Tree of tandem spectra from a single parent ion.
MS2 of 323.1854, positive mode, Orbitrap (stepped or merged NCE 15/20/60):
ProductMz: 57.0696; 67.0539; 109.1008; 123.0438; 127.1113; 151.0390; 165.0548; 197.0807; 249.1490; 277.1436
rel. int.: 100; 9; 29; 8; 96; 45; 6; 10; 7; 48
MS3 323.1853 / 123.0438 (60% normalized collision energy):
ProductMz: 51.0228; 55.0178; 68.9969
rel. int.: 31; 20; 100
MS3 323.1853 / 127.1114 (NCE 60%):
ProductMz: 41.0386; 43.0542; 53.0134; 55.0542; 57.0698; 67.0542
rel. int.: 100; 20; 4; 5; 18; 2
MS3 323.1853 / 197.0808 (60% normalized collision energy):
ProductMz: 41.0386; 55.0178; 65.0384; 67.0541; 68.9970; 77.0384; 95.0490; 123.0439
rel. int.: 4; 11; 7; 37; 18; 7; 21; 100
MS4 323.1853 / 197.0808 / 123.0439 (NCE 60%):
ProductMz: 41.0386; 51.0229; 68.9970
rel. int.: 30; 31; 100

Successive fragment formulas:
C18H27O5+, minus C11H20O3 gives C7H7O2+
C18H27O5+, minus C10H12O4 gives C8H15O+
C18H27O5+, minus C8H14O gives C10H13O4+, minus C3H6O2 gives C7H7O2+
Adduct: [M+H]+
Formula: C18H26O5
Smiles: CCCCCCCC(=O)c1c(O)cc(O)cc1CC(=O)OCC
Name: Cytosporone b
Main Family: Diaporthaceae
